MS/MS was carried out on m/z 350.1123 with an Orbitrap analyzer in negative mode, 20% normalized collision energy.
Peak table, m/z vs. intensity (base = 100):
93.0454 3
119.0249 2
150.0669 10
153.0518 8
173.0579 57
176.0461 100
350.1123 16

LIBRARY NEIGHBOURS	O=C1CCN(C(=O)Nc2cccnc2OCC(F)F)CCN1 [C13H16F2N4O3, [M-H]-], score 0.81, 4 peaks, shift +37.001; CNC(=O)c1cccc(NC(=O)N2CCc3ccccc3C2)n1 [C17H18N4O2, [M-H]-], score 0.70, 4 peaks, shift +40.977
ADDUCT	[M-H]-
NEUTRAL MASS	351.1195
CANDIDATE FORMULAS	C17H16F3N3O2 (+0.3 ppm), C22H19ClFN (+1.6 ppm), C14H17N5O6 (+4.8 ppm); 42 CHNOPSFCl formulas within 5 ppm
FORMULA	C17H16F3N3O2
FRAGMENTS	176.0461 C8H6N3O2-, 173.0579 C9H8F3-, 150.0669 C7H8N3O-
NAME	N-methyl-6-{2-[4-(trifluoromethyl)phenyl]propanamido}pyridine-3-carboxamide
SMILES	CNC(=O)c1ccc(NC(=O)C(C)c2ccc(C(F)(F)F)cc2)nc1
